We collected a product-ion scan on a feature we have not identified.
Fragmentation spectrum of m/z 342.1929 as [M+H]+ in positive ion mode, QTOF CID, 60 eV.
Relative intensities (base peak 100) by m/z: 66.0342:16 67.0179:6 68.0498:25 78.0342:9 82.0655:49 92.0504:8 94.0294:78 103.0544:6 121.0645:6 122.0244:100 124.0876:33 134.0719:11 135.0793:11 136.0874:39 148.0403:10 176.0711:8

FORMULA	C18H23N5O2
SMILES	CN(Cc1nnc(C2CC2)n1C)C(=O)c1ccnc(OC2CCC2)c1
NAME	2-cyclobutoxy-N-[(5-cyclopropyl-4-methyl-4H-1,2,4-triazol-3-yl)methyl]-N-methylpyridine-4-carboxamide
